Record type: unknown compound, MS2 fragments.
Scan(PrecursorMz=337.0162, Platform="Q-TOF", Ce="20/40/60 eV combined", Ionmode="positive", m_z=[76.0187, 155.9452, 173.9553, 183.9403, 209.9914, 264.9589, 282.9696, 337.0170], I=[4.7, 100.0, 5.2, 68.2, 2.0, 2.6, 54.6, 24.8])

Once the [M+H]+ adduct is accounted for, M = 337.0162 - 1.0073 = 336.0089 Da.
Allowing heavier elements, C12H12BrF3N2O fits at +1.2 ppm (RDBE 6).
MS2 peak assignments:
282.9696 C8H7BrF3N2O+, loss of C4H6
183.9403 C6H3BrNO+, loss of C6H10F3N
76.0187 C5H2N+, loss of C7H11BrF3NO
Match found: C12H12BrF3N2O / c1cnc(C(=O)N(CC2CC2)CC(F)(F)F)c(Br)c1
